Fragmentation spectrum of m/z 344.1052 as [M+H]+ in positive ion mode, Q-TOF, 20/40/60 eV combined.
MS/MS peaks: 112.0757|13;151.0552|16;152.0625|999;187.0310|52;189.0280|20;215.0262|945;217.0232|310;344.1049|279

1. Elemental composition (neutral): C19H18ClNO3
2. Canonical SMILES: c1cc(Cl)c(C(=O)N2CCC(C(=O)O)CC2)cc1-c1ccccc1
